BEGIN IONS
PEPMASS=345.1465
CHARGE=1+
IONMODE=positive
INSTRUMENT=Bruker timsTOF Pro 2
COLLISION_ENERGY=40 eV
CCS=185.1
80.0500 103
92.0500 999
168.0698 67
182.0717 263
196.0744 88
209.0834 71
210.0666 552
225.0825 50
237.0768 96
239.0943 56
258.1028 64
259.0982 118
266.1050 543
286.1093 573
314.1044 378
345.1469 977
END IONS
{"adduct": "[M+H]+", "precursor_ion": "C19H17N6O+", "neutral_losses": "CH5N (methylamine) to 314.1044", "formula": "C19H16N6O", "rdbe": "15", "smiles": "CNC(=O)c1cc(-c2cccnc2)nc2c1cnn2Cc1cccnc1"}
